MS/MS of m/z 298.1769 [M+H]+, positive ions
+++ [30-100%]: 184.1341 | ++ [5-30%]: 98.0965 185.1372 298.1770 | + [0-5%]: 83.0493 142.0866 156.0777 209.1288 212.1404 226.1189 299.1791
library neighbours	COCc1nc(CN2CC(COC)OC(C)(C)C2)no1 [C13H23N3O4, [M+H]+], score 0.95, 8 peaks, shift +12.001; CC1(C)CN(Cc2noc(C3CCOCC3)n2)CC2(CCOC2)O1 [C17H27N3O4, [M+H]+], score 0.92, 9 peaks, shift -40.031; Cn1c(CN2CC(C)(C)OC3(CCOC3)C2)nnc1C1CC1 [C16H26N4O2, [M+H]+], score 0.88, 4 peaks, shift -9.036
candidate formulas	C14H23N3O4 (+2.6 ppm), C12H28NO5P (-3.0 ppm), C8H24N7O3P (+6.1 ppm), C13H26F2NO2P (+9.1 ppm); 19 CHNOPSFCl formulas within 10 ppm
formula	C14H23N3O4
fragments	184.1341 C10H18NO2+, 98.0965 C6H12N+, 83.0493 C5H7O+
smiles	COCc1nc(CN2CC(C)(C)OC3(CCOC3)C2)no1
instrument	Bruker timsTOF Pro 2
collision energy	20 eV
ccs	168.1
